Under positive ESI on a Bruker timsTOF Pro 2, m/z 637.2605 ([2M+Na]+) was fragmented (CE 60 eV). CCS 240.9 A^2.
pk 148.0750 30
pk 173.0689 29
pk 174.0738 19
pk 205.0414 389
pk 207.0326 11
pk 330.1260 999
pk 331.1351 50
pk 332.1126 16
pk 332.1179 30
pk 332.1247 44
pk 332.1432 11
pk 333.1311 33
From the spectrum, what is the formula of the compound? C15H21N3O2S. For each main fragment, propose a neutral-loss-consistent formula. 205.0414 C8H10N2NaOS+. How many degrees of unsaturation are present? 7. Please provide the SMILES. CC(Sc1ncccc1C(=O)N(C)C)C(=O)N1CCCC1.
